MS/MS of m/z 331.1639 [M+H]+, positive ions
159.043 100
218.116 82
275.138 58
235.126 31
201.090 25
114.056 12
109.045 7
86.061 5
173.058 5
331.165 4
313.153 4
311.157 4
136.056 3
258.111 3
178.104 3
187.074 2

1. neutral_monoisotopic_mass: 330.1555
2. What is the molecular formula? C16H21F3N2O2
3. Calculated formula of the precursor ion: C16H22F3N2O2+
4. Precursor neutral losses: H2O (water) to 313.153, FH (hydrogen fluoride) to 311.157
5. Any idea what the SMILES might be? C(=O)(CNC(=O)CC)NCC(C)(C)c1cccc(C(F)(F)F)c1
6. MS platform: Bruker timsTOF Pro 2
7. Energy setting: stepped 20/40/60 eV
8. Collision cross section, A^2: 172.4
